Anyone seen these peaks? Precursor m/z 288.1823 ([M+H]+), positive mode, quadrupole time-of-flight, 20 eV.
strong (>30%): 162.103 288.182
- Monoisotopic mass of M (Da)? 287.1746
- What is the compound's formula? C15H21N5O
- Molecular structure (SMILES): Cc1cc(CN(C)CC2CCCN2c2cccnn2)on1
